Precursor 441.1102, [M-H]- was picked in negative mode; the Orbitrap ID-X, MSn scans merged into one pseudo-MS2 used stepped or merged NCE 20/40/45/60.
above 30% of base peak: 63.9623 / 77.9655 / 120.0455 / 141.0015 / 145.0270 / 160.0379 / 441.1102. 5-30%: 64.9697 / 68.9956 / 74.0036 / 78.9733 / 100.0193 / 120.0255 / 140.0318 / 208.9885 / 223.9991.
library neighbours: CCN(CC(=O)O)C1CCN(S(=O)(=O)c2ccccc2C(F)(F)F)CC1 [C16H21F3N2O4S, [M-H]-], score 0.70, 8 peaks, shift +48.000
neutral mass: 442.1174
candidate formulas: C20H21F3N2O4S (+0.1 ppm), C12H17F3N8O7 (+0.6 ppm), C16H23N6O5PS (-3.1 ppm), C14H18N8O9 (-5.0 ppm); 159 CHNOPSFCl formulas within 5 ppm
formula: C20H21F3N2O4S
fragments: 145.0270 C7H4F3-, 120.0455 C7H6NO-, 77.9655 NO2S-
smiles: CCOc1ccc(N2CC(CNS(=O)(=O)c3ccccc3C(F)(F)F)CC2=O)cc1
